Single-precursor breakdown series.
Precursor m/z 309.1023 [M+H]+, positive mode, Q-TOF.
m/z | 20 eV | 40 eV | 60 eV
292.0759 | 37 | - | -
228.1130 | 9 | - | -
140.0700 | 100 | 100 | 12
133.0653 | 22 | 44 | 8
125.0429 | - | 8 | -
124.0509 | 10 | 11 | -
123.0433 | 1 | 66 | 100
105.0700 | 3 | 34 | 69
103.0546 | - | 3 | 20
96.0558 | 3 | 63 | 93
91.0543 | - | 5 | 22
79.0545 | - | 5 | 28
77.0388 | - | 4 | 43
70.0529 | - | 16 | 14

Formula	C13H16N4O3S
Smiles	Cc1ccc(C)c(S(=O)(=O)Nc2c(C(N)=O)n[nH]c2C)c1
Name	4-(2,5-dimethylbenzenesulfonamido)-5-methyl-1H-pyrazole-3-carboxamide
